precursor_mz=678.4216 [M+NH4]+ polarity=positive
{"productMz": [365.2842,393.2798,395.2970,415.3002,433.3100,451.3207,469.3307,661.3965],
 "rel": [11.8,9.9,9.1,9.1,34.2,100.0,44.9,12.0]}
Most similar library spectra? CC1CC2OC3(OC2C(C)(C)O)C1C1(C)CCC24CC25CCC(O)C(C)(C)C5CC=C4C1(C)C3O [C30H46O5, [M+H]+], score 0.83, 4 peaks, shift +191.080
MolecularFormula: C37H56O10
Label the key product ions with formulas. 661.3965 C37H57O10+; 469.3307 C30H45O4+; 451.3207 C30H43O3+; 433.3100 C30H41O2+; 365.2842 C26H37O+
Neutral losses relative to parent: H3N (ammonia from the adduct) to 661.3965
What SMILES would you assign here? C1(O)COC(OC2CCC34CC35CC(OC(C)=O)C3(C)C6C(C)CC7(OCC8(C)OC87)OC6CC3(C)C5CCC4C2(C)C)C(O)C1O
Title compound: 26-Deoxyactein
Occurs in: Actaea racemosa, Actaea cimicifuga, Actaea elata and others
Which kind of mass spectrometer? Orbitrap ID-X
Collision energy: 15% (normalized)
